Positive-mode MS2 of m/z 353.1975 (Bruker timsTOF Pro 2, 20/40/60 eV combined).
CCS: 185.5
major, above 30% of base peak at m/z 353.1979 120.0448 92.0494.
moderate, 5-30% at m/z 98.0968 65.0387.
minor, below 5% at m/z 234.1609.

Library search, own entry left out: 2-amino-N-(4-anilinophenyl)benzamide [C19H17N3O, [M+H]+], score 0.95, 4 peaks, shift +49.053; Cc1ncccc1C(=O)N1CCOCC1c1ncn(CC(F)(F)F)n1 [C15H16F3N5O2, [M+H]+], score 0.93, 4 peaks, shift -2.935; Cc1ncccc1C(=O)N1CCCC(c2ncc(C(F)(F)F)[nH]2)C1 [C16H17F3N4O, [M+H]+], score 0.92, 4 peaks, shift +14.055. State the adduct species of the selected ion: [M+H]+. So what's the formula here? C20H24N4O2. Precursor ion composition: C20H25N4O2+. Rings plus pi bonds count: 11. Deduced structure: Cc1ccncc1C(=O)NCCC1CCN(C(=O)c2cnccc2C)C1. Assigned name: 4-methyl-N-{2-[1-(4-methylpyridine-3-carbonyl)pyrrolidin-3-yl]ethyl}pyridine-3-carboxamide.
